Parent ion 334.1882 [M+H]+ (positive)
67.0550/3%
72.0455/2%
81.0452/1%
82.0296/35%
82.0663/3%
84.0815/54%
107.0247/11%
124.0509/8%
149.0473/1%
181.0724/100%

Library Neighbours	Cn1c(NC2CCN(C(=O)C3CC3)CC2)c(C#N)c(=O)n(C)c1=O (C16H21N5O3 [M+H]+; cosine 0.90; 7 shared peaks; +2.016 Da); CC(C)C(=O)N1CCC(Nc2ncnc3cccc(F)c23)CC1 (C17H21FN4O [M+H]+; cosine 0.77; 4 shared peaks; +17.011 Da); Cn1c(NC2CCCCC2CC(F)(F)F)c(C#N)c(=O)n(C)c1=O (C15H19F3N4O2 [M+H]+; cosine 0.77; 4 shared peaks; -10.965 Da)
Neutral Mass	333.1801
Formula	C16H23N5O3
Diagnostic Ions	84.0815 = tetrahydropyridinium (piperidine type)
Rdbe	8
Smiles	CC(C)C(=O)N1CCC(Nc2c(C#N)c(=O)n(C)c(=O)n2C)CC1
Instrument	Bruker timsTOF Pro 2
Collision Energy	60 eV
Ccs	179.6
